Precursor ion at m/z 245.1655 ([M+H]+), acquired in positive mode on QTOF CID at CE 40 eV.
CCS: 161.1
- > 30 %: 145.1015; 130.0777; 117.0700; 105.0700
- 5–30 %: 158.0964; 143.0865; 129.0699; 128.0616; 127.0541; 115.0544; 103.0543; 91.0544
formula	C15H20N2O
smiles	Cc1cccc(C2CC(NC3(C(N)=O)CC3)C2)c1
name	1-{[3-(3-methylphenyl)cyclobutyl]amino}cyclopropane-1-carboxamide
